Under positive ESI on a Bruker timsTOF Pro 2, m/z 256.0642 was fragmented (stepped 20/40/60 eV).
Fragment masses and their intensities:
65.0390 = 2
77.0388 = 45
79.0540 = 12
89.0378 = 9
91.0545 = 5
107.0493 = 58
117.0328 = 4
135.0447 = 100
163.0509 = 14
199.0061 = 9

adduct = [M+H-H2O]+
neutral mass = 273.0671
candidate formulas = C11H15NO5S (+1.4 ppm), C6H10F3N5O4 (-3.7 ppm), C6H16ClN5O3S (+4.6 ppm), C9H12ClF4N3 (+7.0 ppm); 31 CHNOPSFCl formulas within 10 ppm
formula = C11H15NO5S
fragments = 199.0061 C8H7O4S+, 135.0447 C8H7O2+, 117.0328 C8H5O+, 107.0493 C7H7O+, 91.0545 C7H7+, 89.0378 C7H5+, 79.0540 C6H7+, 77.0388 C6H5+
smiles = Cc1ccc(C(=O)O)cc1S(=O)(=O)NCC(C)O
